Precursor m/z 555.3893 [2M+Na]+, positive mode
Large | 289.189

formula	C15H26N2O2
instrument	Bruker timsTOF Pro 2
collision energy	20/40/60 eV combined
ccs	239.7
